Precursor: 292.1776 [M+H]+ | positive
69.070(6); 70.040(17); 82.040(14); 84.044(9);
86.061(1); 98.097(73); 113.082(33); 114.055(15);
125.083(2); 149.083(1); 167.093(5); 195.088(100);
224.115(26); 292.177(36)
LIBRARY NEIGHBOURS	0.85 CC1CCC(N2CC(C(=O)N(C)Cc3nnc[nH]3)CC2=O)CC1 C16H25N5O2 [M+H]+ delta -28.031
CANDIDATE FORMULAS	C14H21N5O2 (+2.7 ppm), C13H26ClN3O2 (-3.5 ppm), C13H25NO6 (+7.3 ppm), C9H19F2N9 (-9.7 ppm); 10 CHNOPSFCl formulas within 10 ppm
FORMULA	C14H21N5O2
PRECURSOR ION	C14H22N5O2+
FRAGMENTS	195.088 C8H11N4O2+, 113.082 C4H9N4+, 98.097 C6H12N+
RDBE	7
SMILES	CN(Cc1nnc[nH]1)C(=O)C1CC(=O)N(C2CCCC2)C1
INSTRUMENT	Bruker timsTOF Pro 2
COLLISION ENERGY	20/40/60 eV combined
CCS	168.0
